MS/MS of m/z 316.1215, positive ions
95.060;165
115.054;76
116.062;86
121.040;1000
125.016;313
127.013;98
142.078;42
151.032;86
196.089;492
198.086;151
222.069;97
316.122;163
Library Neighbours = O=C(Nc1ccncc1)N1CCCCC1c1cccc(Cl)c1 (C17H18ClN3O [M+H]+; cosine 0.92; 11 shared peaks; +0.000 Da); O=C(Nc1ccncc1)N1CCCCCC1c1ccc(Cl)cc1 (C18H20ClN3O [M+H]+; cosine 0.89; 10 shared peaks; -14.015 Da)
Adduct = [M+H]+
Neutral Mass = 315.1138
Formula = C17H18ClN3O
Fragments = 222.069 C12H13ClNO+; 196.089 C11H15ClN+; 125.016 C7H6Cl+; 121.040 C6H5N2O+; 95.060 C5H7N2+
Groups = urea, benzene ring, pyridine, piperidine, aryl chloride
Smiles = O=C(Nc1ccncc1)N1CCCCC1c1ccc(Cl)cc1
Instrument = Bruker timsTOF Pro 2
Collision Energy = stepped 20/40/60 eV
Ccs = 175.1
